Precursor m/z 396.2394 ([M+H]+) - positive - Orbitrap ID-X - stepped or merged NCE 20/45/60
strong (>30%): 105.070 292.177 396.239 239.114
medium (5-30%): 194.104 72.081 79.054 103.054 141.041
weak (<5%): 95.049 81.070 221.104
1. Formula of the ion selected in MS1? C22H30N5O2+
2. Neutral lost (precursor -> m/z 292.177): C8H8
3. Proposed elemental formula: C22H29N5O2
4. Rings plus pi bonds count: 11
5. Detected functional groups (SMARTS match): amide, aniline nitrogen, benzene ring, pyrrolidine
6. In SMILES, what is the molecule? O=C(c1nnc(N2CCC3(CCOC3)C2)n1CCc1ccccc1)N1CCCC1
